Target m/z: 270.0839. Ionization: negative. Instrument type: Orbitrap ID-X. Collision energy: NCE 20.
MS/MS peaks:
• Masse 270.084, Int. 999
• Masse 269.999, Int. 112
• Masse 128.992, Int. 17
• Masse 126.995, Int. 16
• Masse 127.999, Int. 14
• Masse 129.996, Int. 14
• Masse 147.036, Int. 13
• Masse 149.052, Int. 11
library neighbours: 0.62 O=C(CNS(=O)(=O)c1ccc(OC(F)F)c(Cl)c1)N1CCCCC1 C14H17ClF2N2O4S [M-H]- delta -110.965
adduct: [M-H]-
formula: C15H11F2N3
smiles: Fc1ccc(CNc2ncnc3ccc(F)cc23)cc1
name: Spautin-1
